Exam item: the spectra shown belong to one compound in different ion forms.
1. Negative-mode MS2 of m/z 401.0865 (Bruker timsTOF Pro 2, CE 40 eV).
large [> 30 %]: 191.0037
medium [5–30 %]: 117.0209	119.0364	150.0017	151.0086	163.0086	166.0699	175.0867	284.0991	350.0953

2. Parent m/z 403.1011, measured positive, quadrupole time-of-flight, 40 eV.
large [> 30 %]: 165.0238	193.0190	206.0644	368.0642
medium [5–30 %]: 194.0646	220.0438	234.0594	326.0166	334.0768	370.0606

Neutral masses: 402.0938 from 401.0865 as [M-H]-, 402.0938 from 403.1011 as [M+H]+.
- Best-fit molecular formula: C17H18N6O2S2
- Annotated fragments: from the [M-H]- precursor, 191.0037 C7H3N4OS-; 166.0699 C9H12NS-; 151.0086 C5H3N4S-; 119.0364 C5H3N4-; 117.0209 C5HN4-
- Structure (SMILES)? CC1CCc2c(sc(NC(=O)CSc3ncnc4[nH]cnc34)c2C(N)=O)C1
- Best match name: 6-methyl-2-[2-(9H-purin-6-ylsulfanyl)acetamido]-4,5,6,7-tetrahydro-1-benzothiophene-3-carboxamide
